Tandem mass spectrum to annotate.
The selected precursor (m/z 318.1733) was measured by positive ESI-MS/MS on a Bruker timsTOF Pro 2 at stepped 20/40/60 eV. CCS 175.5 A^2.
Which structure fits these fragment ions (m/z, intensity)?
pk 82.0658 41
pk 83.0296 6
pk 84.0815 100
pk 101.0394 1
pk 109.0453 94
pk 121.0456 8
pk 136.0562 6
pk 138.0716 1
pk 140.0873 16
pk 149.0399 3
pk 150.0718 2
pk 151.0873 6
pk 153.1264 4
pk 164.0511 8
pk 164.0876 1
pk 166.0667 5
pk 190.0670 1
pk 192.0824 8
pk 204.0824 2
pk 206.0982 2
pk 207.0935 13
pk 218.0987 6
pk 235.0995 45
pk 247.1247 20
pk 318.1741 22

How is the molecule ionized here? [M+H]+. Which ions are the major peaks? 235.0995 C11H12FN4O+, 140.0873 C8H11FN+, 109.0453 C7H6F+, 84.0815 C5H10N+, 82.0658 C5H8N+. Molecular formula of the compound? C16H20FN5O. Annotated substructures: amide, secondary amine, benzene ring, piperidine, aryl fluoride. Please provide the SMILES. CN(Cc1ccccc1F)C(=O)c1cn(C2CCNCC2)nn1.
